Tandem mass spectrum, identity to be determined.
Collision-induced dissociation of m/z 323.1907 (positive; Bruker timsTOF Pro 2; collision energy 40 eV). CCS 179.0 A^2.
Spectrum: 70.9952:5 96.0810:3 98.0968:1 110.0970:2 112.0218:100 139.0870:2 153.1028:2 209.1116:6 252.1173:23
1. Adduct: [M+H]+
2. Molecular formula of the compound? C16H26N4OS
3. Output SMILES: C=C(C)CNC(=O)NCC1CCN(Cc2csc(C)n2)CC1
